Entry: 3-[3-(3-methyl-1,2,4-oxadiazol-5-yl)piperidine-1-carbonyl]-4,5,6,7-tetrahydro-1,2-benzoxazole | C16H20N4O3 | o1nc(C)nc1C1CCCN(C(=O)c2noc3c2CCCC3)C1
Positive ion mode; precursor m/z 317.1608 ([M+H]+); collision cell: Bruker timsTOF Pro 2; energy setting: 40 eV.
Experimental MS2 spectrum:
mz=194.0930 int=21 C9H12N3O2+
mz=151.0874 int=40 C8H11N2O+
mz=150.0556 int=100 C8H8NO2+
mz=139.0872 int=13 C7H11N2O+
mz=137.0716 int=6 C7H9N2O+
mz=124.0781 int=6 C7H10NO+
mz=122.0611 int=25 C7H8NO+
mz=95.0497 int=10 C6H7O+
mz=94.0658 int=15 C6H8N+
mz=83.0252 int=13 C3H3N2O+
mz=82.0661 int=7 C5H8N+
mz=77.0398 int=10
Collision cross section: 172.4
